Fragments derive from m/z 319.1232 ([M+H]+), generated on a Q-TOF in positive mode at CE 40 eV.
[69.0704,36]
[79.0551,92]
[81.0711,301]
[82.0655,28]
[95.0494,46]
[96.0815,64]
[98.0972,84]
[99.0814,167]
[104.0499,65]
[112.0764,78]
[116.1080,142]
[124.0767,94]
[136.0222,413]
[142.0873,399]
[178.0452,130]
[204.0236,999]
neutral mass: 318.1150
formula: C15H18N4O2S
smiles: O=C(Nc1nc(-c2ccccc2)ns1)N1CCC(CO)CC1
